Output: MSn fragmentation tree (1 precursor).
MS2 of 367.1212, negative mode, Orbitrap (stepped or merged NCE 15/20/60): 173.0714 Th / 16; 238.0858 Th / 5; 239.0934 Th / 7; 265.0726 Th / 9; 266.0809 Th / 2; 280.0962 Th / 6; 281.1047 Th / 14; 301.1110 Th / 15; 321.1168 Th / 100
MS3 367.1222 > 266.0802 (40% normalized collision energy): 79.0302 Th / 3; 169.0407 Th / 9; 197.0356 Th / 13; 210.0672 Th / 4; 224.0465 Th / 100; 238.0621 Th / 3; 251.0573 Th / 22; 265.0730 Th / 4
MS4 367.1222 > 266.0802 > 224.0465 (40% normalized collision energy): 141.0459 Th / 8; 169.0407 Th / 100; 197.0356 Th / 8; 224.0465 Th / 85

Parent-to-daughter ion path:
C16H17F2N4O4- -(C2H7F2O2)-> C14H10N4O2- -(C2H4N)-> C12H6N3O2-
1. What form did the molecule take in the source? [M+HCOO]-
2. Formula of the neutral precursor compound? C15H16F2N4O2
3. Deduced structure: CC(=O)Nc1cc(C(=O)Nc2cnn(C)c2C(F)F)ccc1C
